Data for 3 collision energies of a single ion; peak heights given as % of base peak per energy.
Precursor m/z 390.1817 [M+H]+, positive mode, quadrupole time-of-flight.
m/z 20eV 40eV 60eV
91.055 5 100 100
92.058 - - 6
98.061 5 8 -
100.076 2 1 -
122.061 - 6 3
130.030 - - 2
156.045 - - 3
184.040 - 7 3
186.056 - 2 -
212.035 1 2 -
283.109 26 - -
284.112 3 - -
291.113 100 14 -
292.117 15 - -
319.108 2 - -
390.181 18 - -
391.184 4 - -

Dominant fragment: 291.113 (C18H15N2O2+) at low energy, 91.055 (C7H7+) at high energy.
1. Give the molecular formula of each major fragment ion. 291.113 C18H15N2O2+, 283.109 C16H15N2O3+, 91.055 C7H7+
2. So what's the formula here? C23H23N3O3
3. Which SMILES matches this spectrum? CN(C(=O)C12CCC(=O)N1c1ccccc1C(=O)N2Cc1ccccc1)C1CC1
4. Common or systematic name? 4-benzyl-N-cyclopropyl-N-methyl-1,5-dioxo-1H,2H,3H,3aH,4H,5H-pyrrolo[1,2-a]quinazoline-3a-carboxamide
